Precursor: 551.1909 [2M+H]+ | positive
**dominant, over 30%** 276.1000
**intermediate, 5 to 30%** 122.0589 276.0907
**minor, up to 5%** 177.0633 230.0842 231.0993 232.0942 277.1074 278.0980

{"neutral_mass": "275.0906", "formula": "C13H13N3O4", "fragments": "122.0589 C7H8NO+", "name": "5-[2-(1H-pyrazol-5-yl)acetyl]-4H,5H,6H,7H-furo[3,2-c]pyridine-4-carboxylic acid", "smiles": "OC(=O)C1c2ccoc2CCN1C(=O)Cc1ccn[nH]1", "instrument": "Bruker timsTOF Pro 2", "collision_energy": "20 eV", "ccs": "217.1"}
